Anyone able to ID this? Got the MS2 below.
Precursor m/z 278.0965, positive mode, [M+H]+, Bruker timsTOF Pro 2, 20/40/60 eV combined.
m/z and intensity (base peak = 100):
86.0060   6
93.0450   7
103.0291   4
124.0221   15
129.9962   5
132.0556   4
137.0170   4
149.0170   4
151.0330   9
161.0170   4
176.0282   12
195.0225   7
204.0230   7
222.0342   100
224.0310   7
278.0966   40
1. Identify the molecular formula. C13H15N3O2S
2. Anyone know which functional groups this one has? carboxylic acid, pyrazole, thiazole
3. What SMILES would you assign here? CC(C)(C)n1cc(C=Cc2ncc(C(=O)O)s2)cn1
